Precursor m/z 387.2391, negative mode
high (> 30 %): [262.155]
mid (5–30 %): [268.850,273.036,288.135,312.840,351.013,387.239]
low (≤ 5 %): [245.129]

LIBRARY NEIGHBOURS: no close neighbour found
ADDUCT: [M-H]-
NEUTRAL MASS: 388.2474
FORMULA: C21H32N4O3
SMILES: CC(C)(C)C(=O)Nc1ccc(C(=O)NCCNC(=O)NC2CCCCC2)cc1
INSTRUMENT: Orbitrap ID-X
COLLISION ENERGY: NCE 30%
